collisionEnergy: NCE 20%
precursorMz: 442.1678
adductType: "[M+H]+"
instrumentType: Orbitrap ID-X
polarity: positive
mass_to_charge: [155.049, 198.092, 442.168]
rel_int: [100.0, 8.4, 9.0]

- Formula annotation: C25H20FN5O2
- Main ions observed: 198.092 C13H12NO+, 155.049 C11H7O+
- The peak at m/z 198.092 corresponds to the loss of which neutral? C12H9FN4O
- Functional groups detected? amide; benzene ring; pyrazole; pyrimidine; aryl fluoride
- Tentative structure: O=C(NCCn1ncc2c(=O)n(Cc3ccc(F)cc3)cnc21)c1cccc2ccccc12
